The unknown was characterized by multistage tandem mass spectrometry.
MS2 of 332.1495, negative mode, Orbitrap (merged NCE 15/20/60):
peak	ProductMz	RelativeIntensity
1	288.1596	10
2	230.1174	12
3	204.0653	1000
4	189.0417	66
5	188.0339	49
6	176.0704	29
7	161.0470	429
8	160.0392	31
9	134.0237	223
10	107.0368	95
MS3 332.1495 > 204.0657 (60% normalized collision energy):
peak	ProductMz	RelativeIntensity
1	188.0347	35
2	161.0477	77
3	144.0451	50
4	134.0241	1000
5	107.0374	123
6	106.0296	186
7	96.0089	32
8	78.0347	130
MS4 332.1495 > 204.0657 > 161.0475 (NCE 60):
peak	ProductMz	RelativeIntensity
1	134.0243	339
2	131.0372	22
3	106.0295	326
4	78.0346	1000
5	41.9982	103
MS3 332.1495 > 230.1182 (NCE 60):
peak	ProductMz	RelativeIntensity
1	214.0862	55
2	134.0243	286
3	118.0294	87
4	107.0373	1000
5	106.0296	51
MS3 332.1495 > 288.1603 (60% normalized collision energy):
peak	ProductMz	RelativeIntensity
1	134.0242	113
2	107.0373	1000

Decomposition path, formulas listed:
C18H22NO5- -(C7H12O2)-> C11H10NO3- -(C2H3O)-> C9H7NO2-
C18H22NO5- -(C4H6O3)-> C14H16NO2-
C18H22NO5- -(CO2)-> C17H22NO3-
Adduct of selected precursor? [M-H]-
State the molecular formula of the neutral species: C18H23NO5
What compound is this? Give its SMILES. O1CCC2(CC1(C)C)OC(=O)CC2C(=O)Nc1ccc(OC)cc1
Compound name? N-(4-methoxyphenyl)-7,7-dimethyl-2-oxo-1,8-dioxaspiro[4.5]decane-4-carboxamide
